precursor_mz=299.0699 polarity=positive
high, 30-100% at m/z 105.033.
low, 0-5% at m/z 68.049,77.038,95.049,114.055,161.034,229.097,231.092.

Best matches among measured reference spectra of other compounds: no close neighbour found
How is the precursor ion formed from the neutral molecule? [M+H]+
What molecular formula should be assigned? C12H14N2O5S
What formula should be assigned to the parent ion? C12H15N2O5S+
What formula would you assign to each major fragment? 105.033 C7H5O+
What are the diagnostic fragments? 105.033 = benzoyl
Connectivity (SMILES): O=C(O)CNS(=O)(=O)C1CN(C(=O)c2ccccc2)C1
Instrument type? Orbitrap ID-X
Collision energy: 30% (normalized)
